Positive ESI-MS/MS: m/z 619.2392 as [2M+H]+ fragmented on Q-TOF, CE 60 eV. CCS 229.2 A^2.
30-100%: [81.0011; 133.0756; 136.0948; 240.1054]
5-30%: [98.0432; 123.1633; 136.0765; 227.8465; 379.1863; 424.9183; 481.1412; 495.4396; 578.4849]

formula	C14H19N3O3S
precursor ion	C28H39N6O6S2+
groups	sulfone; benzene ring
smiles	Cc1ccc(-c2noc(NC(C)CCS(C)(=O)=O)n2)cc1
